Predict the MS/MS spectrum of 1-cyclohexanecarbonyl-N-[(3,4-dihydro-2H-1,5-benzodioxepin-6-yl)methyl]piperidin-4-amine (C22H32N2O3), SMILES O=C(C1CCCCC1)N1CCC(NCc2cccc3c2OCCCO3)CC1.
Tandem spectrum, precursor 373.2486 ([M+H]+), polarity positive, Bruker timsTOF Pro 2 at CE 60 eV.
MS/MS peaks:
-----
77.0388 <268> = C6H5+
79.0545 <170> = C6H7+
91.0547 <103> = C7H7+
107.0498 <188> = C7H7O+
117.0705 <127> = C9H9+
123.0449 <130> = C7H7O2+
135.0448 <999> = C8H7O2+
163.0759 <325> = C10H11O2+
-----
Collision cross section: 193.9
